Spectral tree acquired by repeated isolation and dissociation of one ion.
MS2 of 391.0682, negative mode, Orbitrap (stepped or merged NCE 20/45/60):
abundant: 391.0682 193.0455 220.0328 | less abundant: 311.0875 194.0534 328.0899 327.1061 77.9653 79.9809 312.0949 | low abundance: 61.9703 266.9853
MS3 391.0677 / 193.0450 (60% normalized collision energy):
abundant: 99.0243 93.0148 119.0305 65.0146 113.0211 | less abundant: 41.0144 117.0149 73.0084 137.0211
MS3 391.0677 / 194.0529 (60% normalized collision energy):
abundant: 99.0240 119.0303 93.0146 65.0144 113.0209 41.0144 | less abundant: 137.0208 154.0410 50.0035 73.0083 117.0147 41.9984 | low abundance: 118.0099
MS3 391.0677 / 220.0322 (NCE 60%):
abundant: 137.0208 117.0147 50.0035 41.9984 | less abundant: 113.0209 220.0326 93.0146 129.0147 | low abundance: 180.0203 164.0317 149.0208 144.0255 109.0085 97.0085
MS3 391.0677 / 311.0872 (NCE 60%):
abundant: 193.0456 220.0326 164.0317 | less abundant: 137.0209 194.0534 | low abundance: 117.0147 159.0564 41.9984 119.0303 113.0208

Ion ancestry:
C17H13F2N4O3S-, minus C8H7NO3S gives C9H6F2N3-
C17H13F2N4O3S-, minus C7H9NO2S gives C10H4F2N3O-
C17H13F2N4O3S-, minus H2NO2S gives C17H11F2N3O-
Adduct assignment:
[M-H]-
From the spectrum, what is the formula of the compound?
C17H14F2N4O3S
Molecular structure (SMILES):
NS(=O)(=O)Cc1ccc(C(=O)Nc2cc(-c3cc(F)cc(F)c3)[nH]n2)cc1
